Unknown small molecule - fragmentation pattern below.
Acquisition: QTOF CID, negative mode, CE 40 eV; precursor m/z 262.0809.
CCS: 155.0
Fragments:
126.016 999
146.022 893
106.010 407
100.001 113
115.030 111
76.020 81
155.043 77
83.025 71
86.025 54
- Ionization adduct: [M-H]-
- Monoisotopic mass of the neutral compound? 263.0882
- Annotated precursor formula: C10H11F3N3O2-
- For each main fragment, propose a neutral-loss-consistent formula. 146.022 C6H3F3N-; 126.016 C6H2F2N-; 115.030 C7H3N2-; 106.010 C6HFN-; 76.020 C5H2N-
- m/z 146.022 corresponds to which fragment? C6H3F3N-
- Mass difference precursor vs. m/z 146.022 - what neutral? C4H8N2O2
- What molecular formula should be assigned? C10H12F3N3O2
- Determine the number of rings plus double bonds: 5
- Detected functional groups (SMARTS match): amide, alcohol, primary amine, pyridine, trifluoromethyl
- Propose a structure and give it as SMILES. NC(CO)CNC(=O)c1ccc(C(F)(F)F)cn1
